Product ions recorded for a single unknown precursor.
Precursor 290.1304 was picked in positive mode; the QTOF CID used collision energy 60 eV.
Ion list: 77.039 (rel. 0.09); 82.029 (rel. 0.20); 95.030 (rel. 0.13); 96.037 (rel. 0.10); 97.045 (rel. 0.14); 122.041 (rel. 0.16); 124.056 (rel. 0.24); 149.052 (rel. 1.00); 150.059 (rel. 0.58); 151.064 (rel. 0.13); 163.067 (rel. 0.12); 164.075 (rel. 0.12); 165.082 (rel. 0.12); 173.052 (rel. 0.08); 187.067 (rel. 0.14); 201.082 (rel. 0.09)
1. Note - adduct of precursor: [M+H]+
2. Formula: C15H16FN3O2
3. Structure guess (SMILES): c1(F)ccc2c(c1)N(C(=O)c1c(C)noc1C)CCN2C
4. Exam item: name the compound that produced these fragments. 4-(3,5-dimethyl-1,2-oxazole-4-carbonyl)-6-fluoro-1-methyl-1,2,3,4-tetrahydroquinoxaline
